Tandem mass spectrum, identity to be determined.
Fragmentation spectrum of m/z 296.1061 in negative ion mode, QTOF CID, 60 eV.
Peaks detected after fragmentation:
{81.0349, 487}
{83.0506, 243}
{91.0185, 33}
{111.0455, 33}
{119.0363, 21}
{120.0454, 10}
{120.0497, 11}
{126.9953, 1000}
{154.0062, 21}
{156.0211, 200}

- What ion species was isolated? [M-H]-
- Give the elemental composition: C15H20ClNO3
- Structural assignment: CCOc1cc(Cl)ccc1CNC(=O)C1(O)CCCC1
